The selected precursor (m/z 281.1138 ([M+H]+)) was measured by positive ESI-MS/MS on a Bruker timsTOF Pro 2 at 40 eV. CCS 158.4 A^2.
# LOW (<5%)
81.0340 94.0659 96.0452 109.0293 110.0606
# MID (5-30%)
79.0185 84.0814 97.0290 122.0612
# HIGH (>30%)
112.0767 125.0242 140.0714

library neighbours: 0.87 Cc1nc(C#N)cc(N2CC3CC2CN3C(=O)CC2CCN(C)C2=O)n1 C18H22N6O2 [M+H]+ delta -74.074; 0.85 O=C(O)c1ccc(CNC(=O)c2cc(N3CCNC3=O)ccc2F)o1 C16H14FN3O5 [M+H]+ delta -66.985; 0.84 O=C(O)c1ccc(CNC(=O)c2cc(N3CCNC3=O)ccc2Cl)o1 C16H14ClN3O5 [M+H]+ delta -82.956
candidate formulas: C10H17FN2O6 (-1.9 ppm), C13H16N2O5 (+2.1 ppm), C11H18F2N2O2S (+2.9 ppm), C11H21O6P (-3.8 ppm); 26 CHNOPSFCl formulas within 10 ppm
formula: C13H16N2O5
fragments: 140.0714 C7H10NO2+; 125.0242 C6H5O3+; 122.0612 C7H8NO+; 112.0767 C6H10NO+; 97.0290 C5H5O2+
smiles: CN1CCC(C(=O)NCc2ccc(C(=O)O)o2)CC1=O
